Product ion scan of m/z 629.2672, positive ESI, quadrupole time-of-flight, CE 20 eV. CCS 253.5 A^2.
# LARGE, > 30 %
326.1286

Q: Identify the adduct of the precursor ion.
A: [2M+Na]+
Q: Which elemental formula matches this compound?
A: C16H18FN3O2
